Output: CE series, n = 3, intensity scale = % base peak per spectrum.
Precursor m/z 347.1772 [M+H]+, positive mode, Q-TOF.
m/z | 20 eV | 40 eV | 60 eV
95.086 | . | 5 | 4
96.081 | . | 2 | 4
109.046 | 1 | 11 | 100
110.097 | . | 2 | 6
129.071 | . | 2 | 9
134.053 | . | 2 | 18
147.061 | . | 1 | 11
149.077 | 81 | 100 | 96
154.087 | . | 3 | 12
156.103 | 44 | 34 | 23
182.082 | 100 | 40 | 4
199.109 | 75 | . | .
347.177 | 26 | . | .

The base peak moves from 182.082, C9H12NO3+, at the lowest energy to 109.046, C7H6F+, at the highest.
fragments	199.109 C9H15N2O3+; 182.082 C9H12NO3+; 156.103 C8H14NO2+; 149.077 C10H10F+; 147.061 C10H8F+; 134.053 C9H7F+; 109.046 C7H6F+
formula	C19H23FN2O3
smiles	O=C(NC1CCCc2cc(F)ccc21)N1CCC2(CCOC2=O)CC1
name	N-(6-fluoro-1,2,3,4-tetrahydronaphthalen-1-yl)-1-oxo-2-oxa-8-azaspiro[4.5]decane-8-carboxamide
